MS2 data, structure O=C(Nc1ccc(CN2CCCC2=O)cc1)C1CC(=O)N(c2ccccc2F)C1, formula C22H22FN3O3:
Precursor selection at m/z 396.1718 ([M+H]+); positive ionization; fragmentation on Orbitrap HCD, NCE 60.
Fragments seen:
# ABUNDANT [above 30% of base peak]
106.0647 [C7H8N+]
# LESS ABUNDANT [5-30%]
160.0753 [C10H10NO+] 98.0596 [C5H8NO+] 70.0648 [C4H8N+] 124.0553 [C7H7FN+] 178.0661 [C10H9FNO+]
# LOW ABUNDANCE [below 5%]
107.0487 69.0331 [C4H5O+] 150.0710 [C9H9FN+] 122.0397 [C7H5FN+]
